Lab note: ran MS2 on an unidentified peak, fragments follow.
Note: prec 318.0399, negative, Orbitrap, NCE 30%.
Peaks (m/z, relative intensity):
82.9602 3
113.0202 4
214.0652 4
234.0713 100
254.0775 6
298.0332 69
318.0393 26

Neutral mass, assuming [M-H]-: 318.0399 + 1.0073 = 319.0472 Da.
We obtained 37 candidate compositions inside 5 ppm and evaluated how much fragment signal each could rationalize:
C9H19FNO4PS2 -1.7 ppm, 96%
C16H11F2NO2S -2.1 ppm, 100%
C10H19ClFNO3S2 -2.2 ppm, 96%
C7H13F3N5O2PS -2.5 ppm, 100%
Candidate C16H11F2NO2S preferred (-2.1 ppm, RDBE 11); candidates such as C7H13F3N5O2PS achieve the same coverage only with more heteroatom kinds.
Peak-by-peak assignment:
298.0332 C16H9FNO2S-, loss of hydrogen fluoride (FH)
113.0202 C6H3F2-, loss of C10H7NO2S
Substructures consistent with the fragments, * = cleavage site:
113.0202 *c1c(F)cccc1F
Record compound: 2,6-difluoro-N-(2-naphthyl)benzenesulfonamide [C16H11F2NO2S] c1c(NS(=O)(=O)c2c(F)cccc2F)ccc2ccccc12
